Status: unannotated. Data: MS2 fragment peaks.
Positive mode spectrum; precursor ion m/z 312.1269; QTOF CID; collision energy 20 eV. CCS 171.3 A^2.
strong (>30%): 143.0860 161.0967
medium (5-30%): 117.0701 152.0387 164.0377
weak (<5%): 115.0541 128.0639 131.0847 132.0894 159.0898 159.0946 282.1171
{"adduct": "[M+H]+", "formula": "C15H21NO4S", "smiles": "CCS(=O)(=O)CC(=O)NCC1CCOC1c1ccccc1"}
